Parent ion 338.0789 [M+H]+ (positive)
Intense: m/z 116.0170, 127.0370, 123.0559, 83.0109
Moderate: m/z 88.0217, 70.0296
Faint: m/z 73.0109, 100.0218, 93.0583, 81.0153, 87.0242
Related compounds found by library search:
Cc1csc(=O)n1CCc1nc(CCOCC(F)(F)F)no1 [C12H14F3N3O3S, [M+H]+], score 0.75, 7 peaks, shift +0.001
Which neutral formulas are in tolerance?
C12H14F3N3O3S (+2.5 ppm), C12H9F2N7O3 (-5.5 ppm), C7H12F5N7OS (-8.3 ppm), C15H11N7OS (-8.8 ppm); 95 CHNOPSFCl formulas within 10 ppm
Neutral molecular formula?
C12H14F3N3O3S
Which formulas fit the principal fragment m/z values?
127.0370 C4H6F3O+, 123.0559 C6H7N2O+, 116.0170 C4H6NOS+, 88.0217 C3H6NS+, 83.0109 C2H2F3+
Which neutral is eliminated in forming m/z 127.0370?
C8H9N3O2S
SMILES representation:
Cc1csc(=O)n1CCc1nc(C(C)OCC(F)(F)F)no1
Which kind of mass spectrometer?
Bruker timsTOF Pro 2
CE:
60 eV
Collision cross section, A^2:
165.2
